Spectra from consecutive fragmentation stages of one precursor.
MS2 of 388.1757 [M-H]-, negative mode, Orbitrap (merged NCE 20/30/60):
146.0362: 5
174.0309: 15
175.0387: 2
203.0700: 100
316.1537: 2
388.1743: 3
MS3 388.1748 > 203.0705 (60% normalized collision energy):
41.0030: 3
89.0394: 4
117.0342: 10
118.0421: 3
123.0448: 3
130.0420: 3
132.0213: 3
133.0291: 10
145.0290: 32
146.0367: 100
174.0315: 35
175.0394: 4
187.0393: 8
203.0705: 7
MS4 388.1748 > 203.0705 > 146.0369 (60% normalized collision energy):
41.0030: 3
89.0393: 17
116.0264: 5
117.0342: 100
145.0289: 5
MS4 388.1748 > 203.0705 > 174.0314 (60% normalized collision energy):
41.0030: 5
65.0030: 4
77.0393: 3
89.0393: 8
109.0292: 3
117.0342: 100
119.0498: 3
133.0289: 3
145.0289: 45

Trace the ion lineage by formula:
C21H26NO6- -(C9H15NO3)-> C12H11O3- -(C3H5O)-> C9H6O2-
C21H26NO6- -(C9H15NO3)-> C12H11O3- -(C2H5)-> C10H6O3-
Anyone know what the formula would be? C21H27NO6. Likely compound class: Carboxylic acids and derivatives. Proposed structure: CCCc1cc(=O)oc2cc(OC(C)C(=O)NC(CC(C)C)C(=O)O)ccc12.
